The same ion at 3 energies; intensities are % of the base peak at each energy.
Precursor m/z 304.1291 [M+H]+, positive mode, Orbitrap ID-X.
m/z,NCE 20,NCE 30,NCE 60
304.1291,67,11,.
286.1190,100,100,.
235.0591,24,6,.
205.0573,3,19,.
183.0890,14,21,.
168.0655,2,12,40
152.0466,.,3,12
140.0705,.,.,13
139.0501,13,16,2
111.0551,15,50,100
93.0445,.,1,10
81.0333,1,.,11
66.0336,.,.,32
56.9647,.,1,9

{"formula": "C15H17N3O4", "smiles": "c1(C(=O)Nc2cc(OC)c(OC)c(OC)c2)cncc(C)n1", "name": "6-Methyl-N-(3,4,5-trimethoxyphenyl)pyrazine-2-carboxamide"}
